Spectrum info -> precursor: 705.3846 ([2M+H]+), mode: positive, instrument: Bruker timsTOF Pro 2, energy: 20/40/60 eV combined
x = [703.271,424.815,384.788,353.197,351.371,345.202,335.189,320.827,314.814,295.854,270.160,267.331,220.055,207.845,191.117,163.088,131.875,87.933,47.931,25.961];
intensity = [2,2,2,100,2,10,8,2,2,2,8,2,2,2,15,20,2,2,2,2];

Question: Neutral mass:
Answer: 352.1899
Question: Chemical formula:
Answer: C20H24N4O2
Question: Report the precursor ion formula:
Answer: C40H49N8O4+
Question: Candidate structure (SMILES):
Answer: O=C(Cc1n[nH]c2c1CCCC2)NC1CCN(Cc2ccccc2)C1=O
